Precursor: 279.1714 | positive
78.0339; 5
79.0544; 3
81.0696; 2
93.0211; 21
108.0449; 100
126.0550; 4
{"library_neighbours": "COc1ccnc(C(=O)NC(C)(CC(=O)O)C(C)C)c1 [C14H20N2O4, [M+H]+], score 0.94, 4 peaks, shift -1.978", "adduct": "[M+H]+", "candidate_formulas": "C13H27O4P (-2.1 ppm), C15H22N2O3 (+3.9 ppm), C15H22F4 (-5.9 ppm), C10H23ClN6O (+7.0 ppm), C12H26N2O3S (-8.2 ppm); 13 CHNOPSFCl formulas within 10 ppm", "formula": "C15H22N2O3", "smiles": "COc1ccnc(C(=O)NCC2CCOC2C(C)C)c1", "instrument": "Bruker timsTOF Pro 2", "collision_energy": "60 eV", "ccs": "166.3"}
